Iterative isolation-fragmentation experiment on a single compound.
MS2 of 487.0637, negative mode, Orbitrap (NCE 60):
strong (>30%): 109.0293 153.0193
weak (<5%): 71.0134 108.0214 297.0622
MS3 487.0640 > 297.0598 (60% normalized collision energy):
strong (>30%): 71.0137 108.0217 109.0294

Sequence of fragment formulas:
C20H20ClO12- -(C7H7ClO4)-> C13H13O8-
ADDUCT: [M+Cl]-
FORMULA: C20H20O12
SMILES: O=C(OCC1OC(OC(=O)c2ccc(O)c(O)c2)C(O)C(O)C1O)c1ccc(O)c(O)c1
